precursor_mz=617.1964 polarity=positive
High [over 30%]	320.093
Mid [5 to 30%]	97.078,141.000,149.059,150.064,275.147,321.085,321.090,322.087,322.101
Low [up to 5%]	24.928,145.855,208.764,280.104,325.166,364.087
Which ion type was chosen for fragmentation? [2M+Na]+. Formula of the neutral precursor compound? C14H19NO4S. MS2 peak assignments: 320.093 C14H19NNaO4S+; 149.059 C9H9O2+. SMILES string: c1cc(C(=O)N(C)C2CCS(=O)(=O)C2)ccc1COC. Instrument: Bruker timsTOF Pro 2. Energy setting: 60 eV. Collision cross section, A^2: 240.4.
